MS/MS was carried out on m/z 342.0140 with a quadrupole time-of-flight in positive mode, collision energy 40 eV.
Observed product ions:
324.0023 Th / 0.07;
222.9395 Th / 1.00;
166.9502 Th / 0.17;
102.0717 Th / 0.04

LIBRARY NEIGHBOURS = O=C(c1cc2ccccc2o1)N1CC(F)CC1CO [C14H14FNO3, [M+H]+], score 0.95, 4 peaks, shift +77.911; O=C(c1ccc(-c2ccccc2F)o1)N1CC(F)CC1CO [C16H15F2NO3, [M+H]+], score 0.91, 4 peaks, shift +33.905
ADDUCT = [M+H]+
FORMULA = C14H13BrFNO3
SMILES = C(=O)(c1cc2cc(Br)ccc2o1)N1CC(F)CC1CO
NAME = [(2S,4S)-1-(5-bromo-1-benzofuran-2-carbonyl)-4-fluoropyrrolidin-2-yl]methanol
